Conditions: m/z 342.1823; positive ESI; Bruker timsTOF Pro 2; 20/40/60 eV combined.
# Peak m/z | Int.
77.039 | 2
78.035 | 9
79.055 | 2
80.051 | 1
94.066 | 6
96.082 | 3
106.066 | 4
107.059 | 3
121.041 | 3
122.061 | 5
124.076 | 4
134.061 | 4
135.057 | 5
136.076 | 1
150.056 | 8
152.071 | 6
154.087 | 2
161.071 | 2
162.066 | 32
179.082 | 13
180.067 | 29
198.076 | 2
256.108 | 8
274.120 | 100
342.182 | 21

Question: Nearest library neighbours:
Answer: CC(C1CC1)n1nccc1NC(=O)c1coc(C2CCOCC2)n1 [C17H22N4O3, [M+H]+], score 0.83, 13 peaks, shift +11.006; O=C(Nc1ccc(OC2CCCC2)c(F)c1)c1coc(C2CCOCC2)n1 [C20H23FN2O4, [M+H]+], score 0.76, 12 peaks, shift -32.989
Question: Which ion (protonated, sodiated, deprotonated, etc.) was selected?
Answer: [M+H]+
Question: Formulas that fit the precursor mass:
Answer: C19H23N3O3 (+3.2 ppm), C10H28N7O2PS (-3.7 ppm), C16H27ClF3NO (+5.0 ppm), C14H29F2N3S2 (-6.1 ppm), C14H21F2N7O (-7.4 ppm); 40 CHNOPSFCl formulas within 10 ppm
Question: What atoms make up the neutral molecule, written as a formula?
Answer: C19H23N3O3
Question: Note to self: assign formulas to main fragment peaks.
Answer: 274.120 C14H16N3O3+; 180.067 C9H10NO3+; 179.082 C9H11N2O2+; 162.066 C8H8N3O+; 78.035 C5H4N+
Question: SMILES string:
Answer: O=C(c1coc(C2CCOCC2)n1)N(c1ccccn1)C1CCCC1
